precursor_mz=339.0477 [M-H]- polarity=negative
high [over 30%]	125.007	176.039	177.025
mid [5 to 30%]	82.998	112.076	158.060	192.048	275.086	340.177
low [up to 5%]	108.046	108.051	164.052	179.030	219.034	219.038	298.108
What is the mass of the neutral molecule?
340.0551
Possible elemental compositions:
C17H13ClN4S (+0.1 ppm), C14H16N2O4S2 (-0.5 ppm), C13H18ClFO5S (+0.7 ppm), C20H11F3S (+4.8 ppm); 120 CHNOPSFCl formulas within 10 ppm
Deduce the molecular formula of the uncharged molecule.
C14H16N2O4S2
MS2 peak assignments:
176.039 C6H10NO3S-; 112.076 C6H10NO-; 82.998 C4H3S-
What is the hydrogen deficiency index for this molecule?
8
Write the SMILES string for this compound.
CC(C(=O)NC1CC1)S(=O)(=O)Cc1cc(-c2cccs2)on1
Instrument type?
Bruker timsTOF Pro 2
CE:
20 eV
CCS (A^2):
174.1
